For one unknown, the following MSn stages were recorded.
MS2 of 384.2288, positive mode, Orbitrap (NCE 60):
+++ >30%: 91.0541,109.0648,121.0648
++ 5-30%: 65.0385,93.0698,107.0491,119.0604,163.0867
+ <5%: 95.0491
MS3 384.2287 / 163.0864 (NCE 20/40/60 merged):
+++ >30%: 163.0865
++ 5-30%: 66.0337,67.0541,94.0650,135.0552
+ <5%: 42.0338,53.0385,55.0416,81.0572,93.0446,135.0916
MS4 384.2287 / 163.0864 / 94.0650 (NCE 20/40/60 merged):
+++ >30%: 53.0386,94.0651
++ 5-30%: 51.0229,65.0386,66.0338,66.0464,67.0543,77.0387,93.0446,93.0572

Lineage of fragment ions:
C22H30N3O3+, minus C13H19NO2 gives C9H11N2O+, minus C3H3NO gives C6H8N+
{"adduct": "[M+H]+", "formula": "C22H29N3O3", "smiles": "COc1ccccc1CN(CC1CCCO1)C(=O)c1c2c(nn1C)CCCC2"}
